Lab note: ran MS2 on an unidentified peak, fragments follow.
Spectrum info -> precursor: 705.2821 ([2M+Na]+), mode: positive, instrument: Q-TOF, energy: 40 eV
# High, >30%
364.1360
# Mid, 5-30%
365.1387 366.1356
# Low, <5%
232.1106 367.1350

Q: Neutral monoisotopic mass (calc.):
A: 341.1461
Q: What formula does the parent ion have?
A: C34H48F2N2NaO6S2+
Q: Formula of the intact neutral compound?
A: C17H24FNO3S
Q: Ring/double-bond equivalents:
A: 6
Q: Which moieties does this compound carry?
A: amide, sulfone, benzene ring, aryl fluoride
Q: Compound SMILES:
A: CC(C)(CNC(=O)CS(=O)(=O)C1CCCC1)c1ccc(F)cc1
